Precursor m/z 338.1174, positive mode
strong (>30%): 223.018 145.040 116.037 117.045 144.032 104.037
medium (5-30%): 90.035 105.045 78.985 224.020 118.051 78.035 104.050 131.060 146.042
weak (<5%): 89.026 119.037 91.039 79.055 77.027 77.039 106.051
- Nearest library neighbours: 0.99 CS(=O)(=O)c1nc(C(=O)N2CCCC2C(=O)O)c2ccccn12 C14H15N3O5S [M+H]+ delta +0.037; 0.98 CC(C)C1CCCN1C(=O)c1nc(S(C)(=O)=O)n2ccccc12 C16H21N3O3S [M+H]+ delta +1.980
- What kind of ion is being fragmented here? [M+H]+
- Uncharged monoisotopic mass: 337.1096
- Which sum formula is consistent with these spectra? C15H19N3O4S
- Rings/DBs: 8
- Candidate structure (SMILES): C1CCC(CNC(=O)c2nc(S(C)(=O)=O)n3ccccc23)OC1
- Identified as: 3-methanesulfonyl-N-[(oxan-2-yl)methyl]imidazo[1,5-a]pyridine-1-carboxamide
- Instrument: Bruker timsTOF Pro 2
- Energy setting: 60 eV
- Collision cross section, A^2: 179.5
